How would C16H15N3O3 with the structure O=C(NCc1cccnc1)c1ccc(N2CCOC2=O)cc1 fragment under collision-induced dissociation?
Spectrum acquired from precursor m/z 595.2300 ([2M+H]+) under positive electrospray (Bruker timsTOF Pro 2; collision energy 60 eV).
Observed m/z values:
110.060 42
137.097 62
190.049 919
245.090 39
281.090 47
298.119 999
CCS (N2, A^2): 229.6
